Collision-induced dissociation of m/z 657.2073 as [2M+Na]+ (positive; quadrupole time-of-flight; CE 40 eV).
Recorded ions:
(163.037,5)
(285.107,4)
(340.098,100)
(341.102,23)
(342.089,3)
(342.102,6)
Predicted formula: C17H19NO3S. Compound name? rac-(1R,3S)-3-{[(1-benzothiophen-3-yl)methyl](methyl)carbamoyl}cyclopentane-1-carboxylic acid. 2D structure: CN(Cc1csc2ccccc12)C(=O)C1CCC(C(=O)O)C1.
